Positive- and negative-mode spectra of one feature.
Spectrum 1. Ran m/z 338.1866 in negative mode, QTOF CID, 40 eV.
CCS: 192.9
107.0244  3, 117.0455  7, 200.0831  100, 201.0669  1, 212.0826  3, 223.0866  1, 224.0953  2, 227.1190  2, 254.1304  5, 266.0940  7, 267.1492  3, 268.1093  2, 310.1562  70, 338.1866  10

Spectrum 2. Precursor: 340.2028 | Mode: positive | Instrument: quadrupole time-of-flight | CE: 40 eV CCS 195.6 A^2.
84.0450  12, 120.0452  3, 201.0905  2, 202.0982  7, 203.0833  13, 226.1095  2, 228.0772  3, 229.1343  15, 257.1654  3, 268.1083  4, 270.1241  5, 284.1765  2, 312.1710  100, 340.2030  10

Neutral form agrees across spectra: 339.1939 from 338.1866 as [M-H]-; 339.1955 from 340.2028 as [M+H]+.
- Which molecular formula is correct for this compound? C20H25N3O2
- Annotate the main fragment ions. from the [M+H]+ precursor, 312.1710 C18H22N3O2+; 270.1241 C15H16N3O2+; 268.1083 C15H14N3O2+; 202.0982 C11H12N3O+; 120.0452 C7H6NO+
- Any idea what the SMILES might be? c1(-c2nc(C)cc(=O)[nH]2)ccc(NC(=O)C2(CC(C)C)CCC2)cc1
- Title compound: N-[4-(4-methyl-6-oxo-1,6-dihydropyrimidin-2-yl)phenyl]-1-(2-methylpropyl)cyclobutane-1-carboxamide
